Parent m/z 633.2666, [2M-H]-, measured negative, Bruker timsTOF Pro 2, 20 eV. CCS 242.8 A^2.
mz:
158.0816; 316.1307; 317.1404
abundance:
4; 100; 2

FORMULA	C16H19N3O4
PRECURSOR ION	C32H37N6O8-
FRAGMENTS	316.1307 C16H18N3O4-; 158.0816 C7H12NO3-
GROUPS	carboxylic acid; amide; pyridine; pyrazole
NAME	2-[N-(oxan-4-yl)-2-{pyrazolo[1,5-a]pyridin-3-yl}acetamido]acetic acid
SMILES	O=C(O)CN(C(=O)Cc1cnn2ccccc12)C1CCOCC1
